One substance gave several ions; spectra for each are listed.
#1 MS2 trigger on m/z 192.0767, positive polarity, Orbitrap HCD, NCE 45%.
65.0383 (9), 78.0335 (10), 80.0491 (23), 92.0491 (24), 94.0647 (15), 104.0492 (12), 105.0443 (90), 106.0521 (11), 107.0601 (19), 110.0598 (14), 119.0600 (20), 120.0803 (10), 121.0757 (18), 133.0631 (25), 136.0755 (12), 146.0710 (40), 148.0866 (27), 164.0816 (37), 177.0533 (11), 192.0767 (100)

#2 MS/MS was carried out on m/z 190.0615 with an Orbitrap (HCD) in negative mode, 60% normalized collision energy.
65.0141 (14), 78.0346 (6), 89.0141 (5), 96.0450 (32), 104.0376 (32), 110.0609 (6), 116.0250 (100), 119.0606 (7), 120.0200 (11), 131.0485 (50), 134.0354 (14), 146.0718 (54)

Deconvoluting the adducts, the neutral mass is 191.0694 from 192.0767 as [M+H]+; 191.0688 from 190.0615 as [M-H]-.
Give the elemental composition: C9H9N3O2. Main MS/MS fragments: from the [M+H]+ precursor, 177.0533 C8H7N3O2+; 164.0816 C8H10N3O+; 148.0866 C8H10N3+; 146.0710 C8H8N3+; 133.0631 C7H7N3+. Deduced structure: Cc1cc(C(=O)O)c2cnn(C)c2n1. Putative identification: 1,6-dimethyl-1H-pyrazolo[3,4-b]pyridine-4-carboxylic acid.
